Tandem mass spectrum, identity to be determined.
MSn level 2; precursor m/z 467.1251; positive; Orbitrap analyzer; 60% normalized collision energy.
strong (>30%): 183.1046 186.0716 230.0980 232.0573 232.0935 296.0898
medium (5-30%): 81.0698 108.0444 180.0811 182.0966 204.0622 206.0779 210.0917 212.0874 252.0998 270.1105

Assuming [M+H]+, subtracting the adduct gives 467.1251 - 1.0073 = 466.1178 Da for the neutral.
191 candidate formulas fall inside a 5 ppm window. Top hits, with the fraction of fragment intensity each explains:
C20H15F5N6O2 +0.3 ppm, 100%
C24H19FN2O7 +0.4 ppm, 100%
C22H21F3N2O4S +0.9 ppm, 100%
The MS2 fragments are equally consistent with C22H21F3N2O4S and with C20H15F5N6O2; C22H21F3N2O4S is the formula (+0.9 ppm, RDBE 12).
Product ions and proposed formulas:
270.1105 C14H15F3NO+, loss of C8H7NO3S
252.0998 C14H13F3N+, loss of C8H9NO4S
232.0935 C14H12F2N+, loss of C8H10FNO4S
232.0573 C13H8F2NO+, loss of C9H14FNO3S
230.0980 C14H13FNO+, loss of C8H9F2NO3S
210.0917 C14H12NO+, loss of C8H10F3NO3S
204.0622 C12H8F2N+, loss of C10H14FNO4S
182.0966 C13H12N+, loss of C9H10F3NO4S
180.0811 C13H10N+, loss of C9H12F3NO4S
Putative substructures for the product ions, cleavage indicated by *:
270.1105 *c1cn(CCO)c(-c2ccccc2C(F)(F)F)c1C
252.0998 *CCn1cc(*)c(C)c1-c1ccccc1C(F)(F)F
Final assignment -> Esaxerenone, C22H21F3N2O4S, Cc1c(C(=O)Nc2ccc(S(C)(=O)=O)cc2)cn(CCO)c1-c1ccccc1C(F)(F)F
What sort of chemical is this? Benzenoids > Benzene and substituted derivatives > Anilides
